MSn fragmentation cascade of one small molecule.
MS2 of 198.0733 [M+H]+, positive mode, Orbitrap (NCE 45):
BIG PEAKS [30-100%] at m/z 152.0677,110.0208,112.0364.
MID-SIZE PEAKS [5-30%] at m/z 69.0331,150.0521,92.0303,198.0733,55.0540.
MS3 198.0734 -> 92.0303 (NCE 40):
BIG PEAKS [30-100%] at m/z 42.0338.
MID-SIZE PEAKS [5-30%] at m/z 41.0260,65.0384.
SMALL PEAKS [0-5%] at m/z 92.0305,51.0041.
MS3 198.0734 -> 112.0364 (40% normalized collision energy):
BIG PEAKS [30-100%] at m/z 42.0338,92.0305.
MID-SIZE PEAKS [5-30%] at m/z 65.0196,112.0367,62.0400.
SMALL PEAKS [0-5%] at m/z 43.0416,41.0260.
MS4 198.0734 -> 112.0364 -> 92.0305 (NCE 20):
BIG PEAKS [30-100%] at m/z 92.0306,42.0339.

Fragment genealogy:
C7H11F3NO2+ -(C4H7FO2)-> C3H4F2N+
C7H11F3NO2+ -(C4H6O2)-> C3H5F3N+ -(FH)-> C3H4F2N+
{"formula": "C7H10F3NO2", "smiles": "O=C(O)C1CCN(CC(F)(F)F)C1"}
